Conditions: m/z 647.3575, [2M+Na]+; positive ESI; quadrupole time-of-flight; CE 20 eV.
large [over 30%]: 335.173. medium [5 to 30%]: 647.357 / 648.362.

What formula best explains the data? C19H24N2O2. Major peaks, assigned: 335.173 C19H24N2NaO2+.
